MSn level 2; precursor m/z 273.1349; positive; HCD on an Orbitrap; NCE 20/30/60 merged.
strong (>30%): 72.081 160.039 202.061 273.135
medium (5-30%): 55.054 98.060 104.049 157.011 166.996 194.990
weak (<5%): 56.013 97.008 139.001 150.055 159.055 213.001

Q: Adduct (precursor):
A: [M+H]+
Q: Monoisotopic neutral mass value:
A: 272.1273
Q: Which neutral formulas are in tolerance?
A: C14H16N4O2 (+1.1 ppm), C8H22Cl2N6 (-2.5 ppm), C14H24OS2 (+2.8 ppm), C12H21N2O3P (-5.0 ppm); 10 CHNOPSFCl formulas within 5 ppm
Q: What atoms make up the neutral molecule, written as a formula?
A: C14H16N4O2
